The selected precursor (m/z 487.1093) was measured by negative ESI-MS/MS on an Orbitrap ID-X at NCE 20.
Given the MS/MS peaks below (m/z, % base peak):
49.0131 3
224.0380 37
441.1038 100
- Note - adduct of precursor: [M+HCOO]-
- Candidate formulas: C21H19FN4O4S (0.0 ppm), C17H24ClN6O2PS (+0.8 ppm), C12H18F4N10S2 (+4.0 ppm), C11H26ClF2N6O4PS (-4.4 ppm); 155 CHNOPSFCl formulas within 5 ppm
- What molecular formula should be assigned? C21H19FN4O4S
- Tentative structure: CC1(c2ccc(S(C)(=O)=O)cc2)NC(=O)N(Cc2ccn(-c3ccccc3F)n2)C1=O
